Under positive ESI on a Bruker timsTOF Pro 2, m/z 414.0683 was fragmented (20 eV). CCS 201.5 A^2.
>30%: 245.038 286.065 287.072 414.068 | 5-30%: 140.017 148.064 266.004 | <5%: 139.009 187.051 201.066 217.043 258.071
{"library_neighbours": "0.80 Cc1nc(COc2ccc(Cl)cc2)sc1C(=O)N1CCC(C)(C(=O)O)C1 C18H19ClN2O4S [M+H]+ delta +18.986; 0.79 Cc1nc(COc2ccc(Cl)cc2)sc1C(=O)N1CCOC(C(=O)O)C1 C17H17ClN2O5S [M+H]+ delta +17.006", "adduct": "[M+H]+", "formula": "C20H16ClN3O3S", "name": "4-{2-[(4-chlorophenoxy)methyl]-4-methyl-1,3-thiazole-5-carbonyl}-1,2,3,4-tetrahydroquinoxalin-2-one", "smiles": "Cc1nc(COc2ccc(Cl)cc2)sc1C(=O)N1CC(=O)Nc2ccccc21"}
